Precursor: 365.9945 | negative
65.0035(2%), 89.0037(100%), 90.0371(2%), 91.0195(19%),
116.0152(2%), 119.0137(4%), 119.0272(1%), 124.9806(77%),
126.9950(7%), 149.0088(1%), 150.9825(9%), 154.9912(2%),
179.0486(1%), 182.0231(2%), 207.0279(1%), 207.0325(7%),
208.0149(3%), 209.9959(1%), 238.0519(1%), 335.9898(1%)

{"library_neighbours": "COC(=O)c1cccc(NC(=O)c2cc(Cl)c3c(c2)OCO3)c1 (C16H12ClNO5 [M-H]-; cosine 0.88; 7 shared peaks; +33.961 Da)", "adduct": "[M-H]-", "formula": "C16H11Cl2NO5", "fragments": "126.9950 C6H4ClO-; 124.9806 C6H2ClO-; 119.0137 C7H3O2-; 91.0195 C6H3O-; 89.0037 C6HO-", "rdbe": "11", "smiles": "Clc1cc(C(=O)Nc2ccc(Cl)c(C(=O)OC)c2)cc2c1OCO2", "instrument": "Bruker timsTOF Pro 2", "collision_energy": "60 eV", "ccs": "185.0"}
